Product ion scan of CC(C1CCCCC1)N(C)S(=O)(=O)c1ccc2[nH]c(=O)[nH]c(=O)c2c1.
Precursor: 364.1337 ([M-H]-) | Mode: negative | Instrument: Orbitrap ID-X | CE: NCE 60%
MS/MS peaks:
- major (>30%): 160.027 [C8H4N2O2-]
- moderate (5-30%): 121.017 / 136.028 / 163.015 / 176.022
- minor (<5%): 41.998 [CNO-]
